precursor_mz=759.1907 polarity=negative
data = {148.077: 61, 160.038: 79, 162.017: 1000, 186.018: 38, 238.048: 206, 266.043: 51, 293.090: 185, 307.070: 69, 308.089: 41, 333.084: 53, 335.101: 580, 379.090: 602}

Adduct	[2M-H]-
Neutral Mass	380.0984
Formula	C18H15F3N2O4
Fragments	162.017 C6H3F3NO-, 148.077 C9H10NO-
Smiles	O=C(O)C1CCCN1C(=O)c1ccc(Oc2ccc(C(F)(F)F)cn2)cc1
Instrument	Bruker timsTOF Pro 2
Collision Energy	60 eV
Ccs	255.5
